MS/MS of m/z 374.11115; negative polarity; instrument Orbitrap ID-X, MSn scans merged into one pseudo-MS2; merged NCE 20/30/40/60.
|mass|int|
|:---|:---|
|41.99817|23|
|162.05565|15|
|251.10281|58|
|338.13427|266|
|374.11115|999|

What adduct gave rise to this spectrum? [M+Cl]-. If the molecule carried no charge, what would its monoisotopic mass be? 339.1430. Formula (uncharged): C15H21N3O6. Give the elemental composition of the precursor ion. C15H21ClN3O6-. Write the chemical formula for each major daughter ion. 338.13427 C15H20N3O6-, 251.10281 C12H15N2O4-. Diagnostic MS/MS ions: 41.99817 = cyanate. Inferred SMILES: O=C(NCCO)c1cc(C(=O)NCCO)cc(C(=O)NCCO)c1. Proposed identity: LM 22A4.
